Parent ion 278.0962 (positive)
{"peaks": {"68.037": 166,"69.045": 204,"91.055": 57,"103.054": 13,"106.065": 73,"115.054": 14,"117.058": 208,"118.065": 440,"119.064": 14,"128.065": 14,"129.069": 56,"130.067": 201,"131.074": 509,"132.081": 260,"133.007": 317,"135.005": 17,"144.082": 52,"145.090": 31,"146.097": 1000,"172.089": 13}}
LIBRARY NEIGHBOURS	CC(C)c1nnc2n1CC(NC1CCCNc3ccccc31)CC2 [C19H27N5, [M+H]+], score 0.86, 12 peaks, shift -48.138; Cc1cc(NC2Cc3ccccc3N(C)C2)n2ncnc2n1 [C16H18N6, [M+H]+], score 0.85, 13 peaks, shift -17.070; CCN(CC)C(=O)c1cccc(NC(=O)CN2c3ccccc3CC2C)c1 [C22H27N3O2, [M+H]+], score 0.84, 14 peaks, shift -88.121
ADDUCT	[M+H]+
NEUTRAL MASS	277.0885
FORMULA	C13H15N3O2S
FRAGMENTS	146.097 C10H12N+; 133.007 C3H5N2O2S+; 132.081 C9H10N+; 131.074 C9H9N+; 118.065 C8H8N+
DIAGNOSTIC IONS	91.055 = benzyl/tropylium
SMILES	CC1Cc2ccccc2N(S(=O)(=O)c2cn[nH]c2)C1
INSTRUMENT	Bruker timsTOF Pro 2
COLLISION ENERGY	40 eV
CCS	165.7
